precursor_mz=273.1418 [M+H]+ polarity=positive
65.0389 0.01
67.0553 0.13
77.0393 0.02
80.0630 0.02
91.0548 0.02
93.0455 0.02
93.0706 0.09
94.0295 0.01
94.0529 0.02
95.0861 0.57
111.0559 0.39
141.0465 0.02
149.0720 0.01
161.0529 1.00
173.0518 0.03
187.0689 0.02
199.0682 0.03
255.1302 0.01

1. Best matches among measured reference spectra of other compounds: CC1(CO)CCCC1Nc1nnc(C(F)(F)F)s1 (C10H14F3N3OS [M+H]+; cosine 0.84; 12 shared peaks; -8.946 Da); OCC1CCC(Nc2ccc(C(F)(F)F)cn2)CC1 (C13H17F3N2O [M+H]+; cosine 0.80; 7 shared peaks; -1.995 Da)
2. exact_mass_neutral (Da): 272.1336
3. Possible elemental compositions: C14H22FO2P (+1.4 ppm), C13H18F2N2O2 (+3.3 ppm), C16H17FN2O (+7.5 ppm); 19 CHNOPSFCl formulas within 10 ppm
4. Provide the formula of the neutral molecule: C13H18F2N2O2
5. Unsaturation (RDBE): 5
6. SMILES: CC1(CO)CCCC1Nc1ccc(OC(F)F)cn1
7. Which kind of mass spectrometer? Bruker timsTOF Pro 2
8. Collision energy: 40 eV
